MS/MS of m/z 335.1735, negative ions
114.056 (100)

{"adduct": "[M-H]-", "neutral_mass": "336.1798", "formula": "C16H24N4O4", "groups": "carboxylic acid; urea; pyrrolidine", "smiles": "CC(NC(=O)N1CCC(C(=O)O)C1)c1nc(C2CCCCC2)no1", "instrument": "Bruker timsTOF Pro 2", "collision_energy": "40 eV", "ccs": "192.3"}
